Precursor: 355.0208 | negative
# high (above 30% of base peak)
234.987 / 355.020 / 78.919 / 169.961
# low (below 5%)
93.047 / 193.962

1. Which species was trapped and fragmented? [M-H]-
2. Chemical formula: C16H13BrN4O
3. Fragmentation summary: 234.987 C10H8BrN2-; 93.047 C5H5N2-; 78.919 Br-
4. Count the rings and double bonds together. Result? 12
5. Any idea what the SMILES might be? Cc1c(C(=O)Nc2cccnc2)cnn1-c1ccc(Br)cc1
6. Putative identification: 1-(4-bromophenyl)-5-methyl-N-(pyridin-3-yl)-1H-pyrazole-4-carboxamide
7. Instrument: Bruker timsTOF Pro 2
8. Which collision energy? 20/40/60 eV combined
9. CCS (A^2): 179.7
